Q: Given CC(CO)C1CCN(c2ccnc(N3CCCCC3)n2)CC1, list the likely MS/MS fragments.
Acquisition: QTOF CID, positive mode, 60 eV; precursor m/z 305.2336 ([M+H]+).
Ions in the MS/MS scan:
305.234:23 303.219:18 275.187:45 273.207:24 249.171:16 245.176:31 231.161:14 217.145:24 205.145:24 191.129:100 189.115:19 162.103:54 161.084:15 149.083:18 135.067:23 134.072:16 123.067:16 107.048:13 84.081:12
